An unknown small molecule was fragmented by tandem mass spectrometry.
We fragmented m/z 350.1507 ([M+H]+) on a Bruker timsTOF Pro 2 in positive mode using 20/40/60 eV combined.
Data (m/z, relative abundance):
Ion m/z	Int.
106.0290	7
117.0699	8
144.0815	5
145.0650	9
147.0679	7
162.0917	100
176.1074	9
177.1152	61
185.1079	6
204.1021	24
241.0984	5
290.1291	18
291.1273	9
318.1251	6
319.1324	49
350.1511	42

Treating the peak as [M+H]+ leaves a neutral of 350.1507 - 1.0073 = 349.1434 Da.
Q: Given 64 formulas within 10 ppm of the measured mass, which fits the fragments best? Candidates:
C17H20FN3O4 -1.0 ppm, 100%
C11H21FN7O3P +1.9 ppm, 100%
C20H19N3O3 +2.2 ppm, 100%
C10H17F2N9O3 +3.4 ppm, 97%
C15H20ClN7O +4.7 ppm, 97%
Rather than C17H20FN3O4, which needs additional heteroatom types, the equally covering C20H19N3O3 is selected (+2.2 ppm, RDBE 13).
Assign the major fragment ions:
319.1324 C19H17N3O2+, loss of CH3O
290.1291 C18H16N3O+, loss of C2H4O2
204.1021 C12H14NO2+, loss of C8H6N2O
177.1152 C11H15NO+, loss of C9H5N2O2
176.1074 C11H14NO+, loss of C9H6N2O2
162.0917 C10H12NO+, loss of C10H8N2O2
145.0650 C10H9O+, loss of C10H11N3O2
Best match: COc1ccc(C)c2c1N(C(=O)c1cc(-c3cccnc3)on1)CCC2 [C20H19N3O3]
